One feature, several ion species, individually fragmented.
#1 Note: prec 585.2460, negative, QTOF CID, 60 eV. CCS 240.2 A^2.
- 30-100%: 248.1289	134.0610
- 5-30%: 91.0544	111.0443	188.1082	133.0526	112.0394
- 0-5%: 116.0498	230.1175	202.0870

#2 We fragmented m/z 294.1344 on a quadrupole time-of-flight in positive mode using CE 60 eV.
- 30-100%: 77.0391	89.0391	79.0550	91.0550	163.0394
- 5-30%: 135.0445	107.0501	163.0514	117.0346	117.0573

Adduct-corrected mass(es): 293.1266 from 585.2460 as [2M-H]-; 293.1271 from 294.1344 as [M+H]+.
FORMULA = C15H19NO5
FRAGMENTS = from the [2M-H]- precursor, 248.1289 C14H18NO3-; 188.1082 C12H14NO-; 134.0610 C8H8NO-; 111.0443 C6H7O2-; 91.0544 C7H7-
SMILES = O=C(O)Cc1ccc(C(=O)NC2(CCO)CCOC2)cc1
NAME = 2-(4-{[3-(2-hydroxyethyl)oxolan-3-yl]carbamoyl}phenyl)acetic acid
